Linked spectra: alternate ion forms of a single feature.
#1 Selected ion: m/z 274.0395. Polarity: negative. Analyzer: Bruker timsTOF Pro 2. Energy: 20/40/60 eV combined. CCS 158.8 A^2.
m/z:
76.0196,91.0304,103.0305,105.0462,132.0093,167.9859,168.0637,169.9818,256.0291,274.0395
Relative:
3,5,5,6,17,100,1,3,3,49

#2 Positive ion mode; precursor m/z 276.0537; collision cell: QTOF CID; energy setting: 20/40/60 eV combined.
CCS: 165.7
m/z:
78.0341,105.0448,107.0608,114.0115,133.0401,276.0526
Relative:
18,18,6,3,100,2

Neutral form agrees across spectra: 275.0468 from 274.0395 as [M-H]-; 275.0464 from 276.0537 as [M+H]+.
Formula	C13H10ClN3O2
Fragments	from the [M+H]+ precursor, 133.0401 C7H5N2O+, 107.0608 C6H7N2+, 105.0448 C6H5N2+, 78.0341 C5H4N+
Smiles	Cn1cc(C#N)cc1C(=O)Nc1ccc(Cl)cc1O
